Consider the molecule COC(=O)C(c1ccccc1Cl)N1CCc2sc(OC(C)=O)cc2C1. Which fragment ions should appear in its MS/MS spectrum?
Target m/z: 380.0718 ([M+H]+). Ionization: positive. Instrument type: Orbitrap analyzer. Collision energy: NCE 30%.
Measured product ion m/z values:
strong (>30%): 184.053 212.048
medium (5-30%): 152.026 155.026 183.021
weak (<5%): 127.021
